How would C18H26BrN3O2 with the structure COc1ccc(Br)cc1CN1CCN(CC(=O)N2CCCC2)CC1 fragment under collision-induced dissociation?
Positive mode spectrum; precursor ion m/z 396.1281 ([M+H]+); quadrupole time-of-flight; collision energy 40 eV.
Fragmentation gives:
{"peaks": [[97.076, 23], [98.084, 12], [168.965, 21], [198.976, 100], [297.060, 38]]}
Collision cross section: 186.0
